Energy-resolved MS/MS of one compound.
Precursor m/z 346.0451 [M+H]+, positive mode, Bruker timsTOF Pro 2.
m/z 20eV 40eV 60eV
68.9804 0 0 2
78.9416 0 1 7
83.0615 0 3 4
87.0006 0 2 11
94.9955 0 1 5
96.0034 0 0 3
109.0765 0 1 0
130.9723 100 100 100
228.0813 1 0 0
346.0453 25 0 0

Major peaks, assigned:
130.9723 C5H4ClS+
Anyone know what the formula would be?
C13H16ClN3O2S2
Predicted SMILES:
Cn1cc(C2CS(=O)(=O)CCN2Cc2ccc(Cl)s2)cn1
